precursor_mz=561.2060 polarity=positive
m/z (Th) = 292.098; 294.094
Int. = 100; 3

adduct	[2M+Na]+
formula	C13H19NO3S
instrument	Bruker timsTOF Pro 2
collision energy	20/40/60 eV combined
ccs	238.7
